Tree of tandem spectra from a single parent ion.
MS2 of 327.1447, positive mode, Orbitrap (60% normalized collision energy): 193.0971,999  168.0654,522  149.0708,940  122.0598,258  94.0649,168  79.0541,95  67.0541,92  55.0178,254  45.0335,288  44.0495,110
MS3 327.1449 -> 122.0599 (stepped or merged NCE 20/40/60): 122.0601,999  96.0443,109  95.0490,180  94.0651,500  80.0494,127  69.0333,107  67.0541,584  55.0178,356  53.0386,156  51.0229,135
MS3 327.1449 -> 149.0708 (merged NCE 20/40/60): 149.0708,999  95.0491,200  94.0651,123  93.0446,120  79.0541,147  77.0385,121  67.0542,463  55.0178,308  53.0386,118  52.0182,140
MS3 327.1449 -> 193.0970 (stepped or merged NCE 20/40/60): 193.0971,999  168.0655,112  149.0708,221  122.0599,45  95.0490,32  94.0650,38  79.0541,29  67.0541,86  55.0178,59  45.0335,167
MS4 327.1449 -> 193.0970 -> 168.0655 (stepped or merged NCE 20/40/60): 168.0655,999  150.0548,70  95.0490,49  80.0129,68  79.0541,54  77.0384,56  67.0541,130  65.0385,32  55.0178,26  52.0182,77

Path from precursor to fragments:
C17H19N4O3+ -(C10H11N3O2)-> C7H8NO+
C17H19N4O3+ -(C9H10N2O2)-> C8H9N2O+
C17H19N4O3+ -(C7H6N2O)-> C10H13N2O2+
ADDUCT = [M+H]+
FORMULA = C17H18N4O3
SMILES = c1c(-c2ccoc2)cnn1CCNC(=O)c1noc2c1CCCC2
